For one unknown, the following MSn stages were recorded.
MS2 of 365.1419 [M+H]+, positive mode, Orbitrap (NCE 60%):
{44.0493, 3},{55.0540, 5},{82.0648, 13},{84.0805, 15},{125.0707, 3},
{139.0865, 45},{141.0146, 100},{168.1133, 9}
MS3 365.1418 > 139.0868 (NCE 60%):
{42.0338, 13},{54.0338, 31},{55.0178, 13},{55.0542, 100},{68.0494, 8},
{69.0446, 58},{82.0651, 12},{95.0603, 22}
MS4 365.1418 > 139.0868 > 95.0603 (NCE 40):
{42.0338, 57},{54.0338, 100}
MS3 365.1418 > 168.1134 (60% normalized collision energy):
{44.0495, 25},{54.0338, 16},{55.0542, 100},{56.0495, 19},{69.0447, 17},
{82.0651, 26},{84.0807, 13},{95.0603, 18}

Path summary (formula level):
C17H19F2N4O3+ -(C10H8F2N2O2)-> C7H11N2O+ -(C2H4O)-> C5H7N2+
C17H19F2N4O3+ -(C9H5F2NO2)-> C8H14N3O+
Which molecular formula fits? C17H18F2N4O3. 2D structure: Cc1noc(C2CCCN(C(=O)CNC(=O)c3ccc(F)c(F)c3)C2)n1.
